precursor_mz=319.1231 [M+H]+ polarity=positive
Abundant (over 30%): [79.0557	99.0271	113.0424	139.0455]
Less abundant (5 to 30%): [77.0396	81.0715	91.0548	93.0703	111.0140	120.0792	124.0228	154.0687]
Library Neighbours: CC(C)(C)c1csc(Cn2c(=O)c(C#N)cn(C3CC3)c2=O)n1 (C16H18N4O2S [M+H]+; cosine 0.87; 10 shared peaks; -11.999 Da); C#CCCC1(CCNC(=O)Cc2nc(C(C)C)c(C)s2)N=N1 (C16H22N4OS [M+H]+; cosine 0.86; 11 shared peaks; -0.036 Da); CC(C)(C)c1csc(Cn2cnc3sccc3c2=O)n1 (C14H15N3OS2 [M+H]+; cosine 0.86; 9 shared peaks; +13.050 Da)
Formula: C15H18N4O2S
Fragments: 154.0687 C8H12NS+, 139.0455 C7H9NS+, 124.0228 C6H6NS+
Groups: nitrile; thiazole; pyrimidine
Smiles: CCn1cc(C#N)c(=O)n(Cc2nc(C(C)(C)C)cs2)c1=O
Instrument: Bruker timsTOF Pro 2
Collision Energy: 60 eV
Ccs: 175.6
